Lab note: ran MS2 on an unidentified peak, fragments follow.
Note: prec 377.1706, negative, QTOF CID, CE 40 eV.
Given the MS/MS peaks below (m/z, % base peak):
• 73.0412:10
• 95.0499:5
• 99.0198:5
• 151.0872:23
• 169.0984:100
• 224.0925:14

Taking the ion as [M-H]-, the neutral mass is 377.1706 + 1.0073 = 378.1779 Da.
A 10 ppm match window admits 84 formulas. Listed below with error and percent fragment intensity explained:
C13H27N6O5P -0.5 ppm, 100%
C19H26N2O6 -3.2 ppm, 100%
C15H22N8O4 +3.9 ppm, 100%
The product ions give C19H26N2O6 and C15H22N8O4 the same support; formula: C19H26N2O6 (-3.2 ppm, RDBE 8).
Going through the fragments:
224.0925 C11H14NO4-, loss of C8H11NO2
169.0984 C8H13N2O2-, loss of C11H12O4
151.0872 C8H11N2O-, loss of C11H14O5
99.0198 C3H3N2O2-, loss of C16H22O4
95.0499 C6H7O-, loss of C13H18N2O5
73.0412 C2H5N2O-, loss of C17H20O5
Substructures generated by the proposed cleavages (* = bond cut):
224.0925 *NC(CC(=O)O)c1ccc(OC)c(OC)c1
169.0984 *NC(=O)CN1CCCCCC1=O
95.0499 *CCCCCC(*)=O
Hit: 3-(3,4-dimethoxyphenyl)-3-[2-(2-oxoazepan-1-yl)acetamido]propanoic acid, C19H26N2O6, COc1ccc(C(CC(=O)O)NC(=O)CN2CCCCCC2=O)cc1OC
